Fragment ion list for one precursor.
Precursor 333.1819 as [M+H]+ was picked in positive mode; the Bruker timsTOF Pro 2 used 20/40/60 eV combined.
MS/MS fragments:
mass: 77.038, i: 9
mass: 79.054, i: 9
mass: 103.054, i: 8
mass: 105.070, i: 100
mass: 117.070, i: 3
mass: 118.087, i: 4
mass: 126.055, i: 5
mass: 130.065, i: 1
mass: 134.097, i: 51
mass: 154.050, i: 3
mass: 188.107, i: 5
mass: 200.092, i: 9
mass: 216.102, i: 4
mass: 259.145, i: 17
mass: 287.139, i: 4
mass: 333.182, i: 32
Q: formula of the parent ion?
C18H25N2O4+
What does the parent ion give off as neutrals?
C3H6O2 (C3H6O2 (methyl acetate or propionic acid)) to 259.145
Are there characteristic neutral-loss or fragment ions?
77.038 = phenyl
Neutral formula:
C18H24N2O4
Double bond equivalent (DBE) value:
8
Molecular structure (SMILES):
C1(=O)CC(C(=O)NC(C)C(=O)OCC)CN1CCc1ccccc1
Identified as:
ethyl 2-{[5-oxo-1-(2-phenylethyl)pyrrolidin-3-yl]formamido}propanoate
